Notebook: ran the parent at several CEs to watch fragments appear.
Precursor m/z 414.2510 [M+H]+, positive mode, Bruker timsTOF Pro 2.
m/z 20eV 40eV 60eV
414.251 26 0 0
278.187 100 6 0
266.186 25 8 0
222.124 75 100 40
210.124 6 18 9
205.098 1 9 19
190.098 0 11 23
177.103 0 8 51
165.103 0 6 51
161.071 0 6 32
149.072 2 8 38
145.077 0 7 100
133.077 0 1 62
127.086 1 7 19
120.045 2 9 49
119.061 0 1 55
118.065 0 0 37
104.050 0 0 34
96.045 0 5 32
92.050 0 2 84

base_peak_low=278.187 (C15H24N3O2+); base_peak_high=145.077 (C9H9N2+)
fragments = 278.187 C15H24N3O2+; 266.186 C14H24N3O2+; 222.124 C11H16N3O2+; 210.124 C10H16N3O2+; 205.098 C11H13N2O2+; 190.098 C10H12N3O+; 177.103 C10H13N2O+; 165.103 C9H13N2O+
formula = C22H31N5O3
smiles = COCCn1cc(C2C(CNC(=O)c3cncc(C)c3)CC(=O)N2C(C)(C)C)cn1
